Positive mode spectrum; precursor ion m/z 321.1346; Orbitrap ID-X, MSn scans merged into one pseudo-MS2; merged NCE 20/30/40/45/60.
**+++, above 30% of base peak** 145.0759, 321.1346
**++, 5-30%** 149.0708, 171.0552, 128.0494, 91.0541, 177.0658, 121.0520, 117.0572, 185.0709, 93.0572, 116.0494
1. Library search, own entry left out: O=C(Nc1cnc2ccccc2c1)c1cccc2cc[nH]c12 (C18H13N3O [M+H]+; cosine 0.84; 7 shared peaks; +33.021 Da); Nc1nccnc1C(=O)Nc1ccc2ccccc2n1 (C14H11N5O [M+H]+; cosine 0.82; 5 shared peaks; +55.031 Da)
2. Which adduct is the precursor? [M+H]+
3. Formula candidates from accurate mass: C18H16N4O2 (0.0 ppm), C12H21ClF4N2O (-1.7 ppm), C13H16F4N4O (+4.1 ppm); 27 CHNOPSFCl formulas within 5 ppm
4. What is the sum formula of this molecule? C18H16N4O2
5. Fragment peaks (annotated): 171.0552 C10H7N2O+; 149.0708 C8H9N2O+; 145.0759 C9H9N2+
6. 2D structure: O=C(Cn1nc(C2CC2)ccc1=O)Nc1cccc2ncccc12
